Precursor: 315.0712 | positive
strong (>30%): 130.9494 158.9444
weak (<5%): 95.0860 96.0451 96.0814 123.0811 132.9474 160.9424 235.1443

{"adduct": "[M+H]+", "formula": "C13H19BrN2O2", "fragments": "235.1443 C13H19N2O2+, 158.9444 C5H4BrO+, 130.9494 C4H4Br+", "neutral_losses": "BrH (hydrogen bromide) to 235.1443", "groups": "amide; tertiary amine; piperidine; furan; aryl bromide", "smiles": "NC(=O)CCC1CCCN(Cc2ccc(Br)o2)C1", "instrument": "Bruker timsTOF Pro 2", "collision_energy": "40 eV", "ccs": "164.9"}
